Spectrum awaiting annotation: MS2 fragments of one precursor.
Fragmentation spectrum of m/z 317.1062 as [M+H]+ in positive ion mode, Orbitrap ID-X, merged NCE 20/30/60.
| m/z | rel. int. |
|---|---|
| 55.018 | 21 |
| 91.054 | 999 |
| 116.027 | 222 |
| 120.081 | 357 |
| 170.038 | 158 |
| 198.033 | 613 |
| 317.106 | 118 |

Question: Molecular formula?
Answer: C15H16N4O2S
Question: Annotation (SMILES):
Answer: Cc1nnc(NC(=O)C2CC(=O)N(Cc3ccccc3)C2)s1
Question: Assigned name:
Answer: 1-benzyl-N-(5-methyl-1,3,4-thiadiazol-2-yl)-5-oxo-3-pyrrolidinecarboxamide
